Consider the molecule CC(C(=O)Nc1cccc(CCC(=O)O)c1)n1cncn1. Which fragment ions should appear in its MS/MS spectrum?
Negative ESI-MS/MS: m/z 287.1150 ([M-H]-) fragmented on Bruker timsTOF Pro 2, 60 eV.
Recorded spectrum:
short [<5%] at m/z 95.0268.
medium [5-30%] at m/z 105.0589	118.0666	144.0476.
tall [>30%] at m/z 68.0258	120.0821.
Ion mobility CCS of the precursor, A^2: 164.2
